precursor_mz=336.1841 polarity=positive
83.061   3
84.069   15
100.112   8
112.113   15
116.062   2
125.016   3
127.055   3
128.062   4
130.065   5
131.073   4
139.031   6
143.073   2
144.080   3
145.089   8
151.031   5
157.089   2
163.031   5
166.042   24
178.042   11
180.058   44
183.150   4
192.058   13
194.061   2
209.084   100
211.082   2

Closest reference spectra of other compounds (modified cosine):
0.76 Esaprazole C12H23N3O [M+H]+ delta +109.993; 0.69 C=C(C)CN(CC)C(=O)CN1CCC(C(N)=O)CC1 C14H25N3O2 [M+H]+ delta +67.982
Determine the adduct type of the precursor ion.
[M+H]+
Determine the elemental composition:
C18H26ClN3O
Fragment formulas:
209.084 C11H14ClN2+, 180.058 C10H11ClN+, 166.042 C9H9ClN+, 112.113 C7H14N+, 84.069 C4H8N2+
Proposed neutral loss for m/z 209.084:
C7H13NO
Molecular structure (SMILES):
C(=O)(CN1CCNCC1c1cccc(Cl)c1)N1CCC(C)CC1
MS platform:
Bruker timsTOF Pro 2
Which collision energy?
40 eV
Collision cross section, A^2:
178.0
